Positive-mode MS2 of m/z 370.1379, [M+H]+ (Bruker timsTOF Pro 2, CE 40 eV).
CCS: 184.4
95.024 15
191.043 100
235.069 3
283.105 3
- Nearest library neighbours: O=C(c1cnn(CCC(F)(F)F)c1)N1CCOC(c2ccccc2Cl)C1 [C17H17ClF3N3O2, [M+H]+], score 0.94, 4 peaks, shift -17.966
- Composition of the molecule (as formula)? C17H18F3N3O3
- Title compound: 3-{4-[1-(3,3,3-trifluoropropyl)-1H-pyrazole-4-carbonyl]morpholin-2-yl}phenol
- Structure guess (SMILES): c1c(C(=O)N2CCOC(c3cccc(O)c3)C2)cnn1CCC(F)(F)F
